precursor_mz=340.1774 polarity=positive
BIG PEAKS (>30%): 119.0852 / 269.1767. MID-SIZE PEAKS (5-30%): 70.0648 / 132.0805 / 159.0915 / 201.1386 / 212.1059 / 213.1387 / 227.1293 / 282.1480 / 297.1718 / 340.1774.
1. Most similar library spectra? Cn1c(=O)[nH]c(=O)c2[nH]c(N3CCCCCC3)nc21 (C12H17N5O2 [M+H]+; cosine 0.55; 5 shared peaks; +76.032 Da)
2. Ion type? [M+H]+
3. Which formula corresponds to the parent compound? C18H21N5O2
4. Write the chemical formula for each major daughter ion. 132.0805 C9H10N+; 119.0852 C9H11+; 70.0648 C4H8N+
5. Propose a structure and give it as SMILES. Cc1cc(C)cc(N2CC(C)Cn3c2nc2c3c(=O)[nH]c(=O)n2C)c1
6. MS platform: Orbitrap ID-X
7. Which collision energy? NCE 60
